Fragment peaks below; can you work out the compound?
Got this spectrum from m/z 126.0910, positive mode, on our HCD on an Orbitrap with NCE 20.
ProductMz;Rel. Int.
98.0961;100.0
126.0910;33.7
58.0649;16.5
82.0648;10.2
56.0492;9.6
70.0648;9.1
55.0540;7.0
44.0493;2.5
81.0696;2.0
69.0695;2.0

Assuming [M+H-H2O]+, what neutral mass results? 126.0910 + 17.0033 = 143.0943 Da.
A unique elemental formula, C7H13NO2, is obtained at 5 ppm (-2.4 ppm; RDBE 2).
Fragment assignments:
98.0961 C6H12N+, loss of carbon monoxide (CO)
82.0648 C5H8N+, loss of C2H4O
70.0648 C4H8N+, loss of C3H4O
58.0649 C3H8N+, loss of C4H4O
56.0492 C3H6N+, loss of C4H6O
55.0540 C4H7+, loss of C3H5NO
Substructures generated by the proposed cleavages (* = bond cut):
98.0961 *C1CCCNC1C
82.0648 *C1CCCNC1*
70.0648 *CCNC(*)C
The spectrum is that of 2-Methylpiperidine-3-carboxylic acid, C7H13NO2, SMILES C1(C(=O)O)CCCNC1C.
